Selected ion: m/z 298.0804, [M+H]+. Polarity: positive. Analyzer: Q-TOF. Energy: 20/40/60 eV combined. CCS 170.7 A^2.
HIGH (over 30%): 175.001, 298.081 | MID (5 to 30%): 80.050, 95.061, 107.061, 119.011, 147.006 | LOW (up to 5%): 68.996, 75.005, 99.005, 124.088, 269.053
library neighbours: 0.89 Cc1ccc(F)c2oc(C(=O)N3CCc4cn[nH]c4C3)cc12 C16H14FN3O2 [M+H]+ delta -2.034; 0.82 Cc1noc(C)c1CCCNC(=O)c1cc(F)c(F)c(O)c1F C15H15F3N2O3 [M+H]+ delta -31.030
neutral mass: 297.0725
formula: C13H10F3N3O2
fragments: 175.001 C7H2F3O2+, 147.006 C6H2F3O+, 119.011 C5H2F3+
smiles: O=C(c1cc(F)c(F)c(O)c1F)N1CCc2[nH]ncc2C1
